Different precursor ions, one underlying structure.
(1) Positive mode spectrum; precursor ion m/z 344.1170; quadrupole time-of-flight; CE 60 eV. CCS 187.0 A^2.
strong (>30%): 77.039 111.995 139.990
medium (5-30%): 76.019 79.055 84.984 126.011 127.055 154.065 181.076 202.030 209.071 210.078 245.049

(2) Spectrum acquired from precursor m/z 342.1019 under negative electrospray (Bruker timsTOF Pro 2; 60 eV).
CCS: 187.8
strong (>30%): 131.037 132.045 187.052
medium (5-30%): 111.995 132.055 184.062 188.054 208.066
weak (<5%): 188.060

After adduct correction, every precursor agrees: 343.1097 from 344.1170 as [M+H]+, 343.1092 from 342.1019 as [M-H]-.
Q: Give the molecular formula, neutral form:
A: C18H18ClN3O2
Q: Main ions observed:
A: from the [M-H]- precursor, 187.052 C10H7N2O2-; 132.045 C8H6NO-; 111.995 C5H3ClN-
Q: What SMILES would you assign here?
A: Cc1ccc(C(=O)NCC2CC2)cc1NC(=O)c1ccncc1Cl
